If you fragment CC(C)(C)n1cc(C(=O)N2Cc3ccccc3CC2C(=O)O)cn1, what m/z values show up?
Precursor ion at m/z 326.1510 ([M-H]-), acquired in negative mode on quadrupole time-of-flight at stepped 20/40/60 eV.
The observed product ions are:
mass=326.1511, height=999 = C18H20N3O3-
mass=282.1609, height=815 = C17H20N3O-
mass=255.1501, height=149 = C16H19N2O-
mass=123.0923, height=122 = C7H11N2-
mass=226.0987, height=108 = C13H12N3O-
mass=239.1191, height=41 = C15H15N2O-
mass=199.0880, height=37
mass=158.0611, height=32 = C10H8NO-
mass=130.0660, height=31 = C9H8N-
mass=93.0092, height=23 = C4HN2O-
CCS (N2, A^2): 185.4
